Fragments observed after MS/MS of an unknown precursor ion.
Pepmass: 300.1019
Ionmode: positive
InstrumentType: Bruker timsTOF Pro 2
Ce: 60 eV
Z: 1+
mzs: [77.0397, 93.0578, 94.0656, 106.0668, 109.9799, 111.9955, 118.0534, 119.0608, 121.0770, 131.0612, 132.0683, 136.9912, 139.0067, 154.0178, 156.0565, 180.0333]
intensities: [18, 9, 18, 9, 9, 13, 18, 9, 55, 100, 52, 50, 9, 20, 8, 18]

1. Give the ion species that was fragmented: [M+H]+
2. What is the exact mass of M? 299.0938
3. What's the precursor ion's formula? C15H15ClN5+
4. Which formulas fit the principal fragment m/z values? 180.0333 C8H7ClN3+, 154.0178 C6H5ClN3+, 136.9912 C6H2ClN2+, 132.0683 C8H8N2+, 131.0612 C8H7N2+, 118.0534 C7H6N2+, 111.9955 C5H3ClN+, 109.9799 C5HClN+
5. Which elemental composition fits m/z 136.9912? C6H2ClN2+
6. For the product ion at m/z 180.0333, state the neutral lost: C7H8N2
7. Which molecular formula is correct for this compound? C15H14ClN5
8. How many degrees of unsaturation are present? 11
9. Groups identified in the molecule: nitrile; pyridine; piperidine; pyrimidine; aryl chloride
10. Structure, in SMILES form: N#Cc1nc(N2CCCC(c3ccncn3)C2)ccc1Cl
